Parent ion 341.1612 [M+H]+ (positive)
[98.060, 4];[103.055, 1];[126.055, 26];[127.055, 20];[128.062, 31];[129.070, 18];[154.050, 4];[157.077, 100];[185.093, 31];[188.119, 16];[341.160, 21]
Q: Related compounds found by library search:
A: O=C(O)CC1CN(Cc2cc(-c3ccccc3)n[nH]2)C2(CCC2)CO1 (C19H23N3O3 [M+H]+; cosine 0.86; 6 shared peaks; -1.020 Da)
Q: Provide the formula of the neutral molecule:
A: C18H20N4O3
Q: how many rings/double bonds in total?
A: 11
Q: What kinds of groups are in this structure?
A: amide; imide; benzene ring; pyrazole
Q: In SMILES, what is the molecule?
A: CC(C(=O)N(C)Cc1cc(-c2ccccc2)[nH]n1)N1C(=O)CCC1=O
Q: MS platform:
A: Bruker timsTOF Pro 2
Q: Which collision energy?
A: 20/40/60 eV combined
Q: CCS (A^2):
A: 182.5
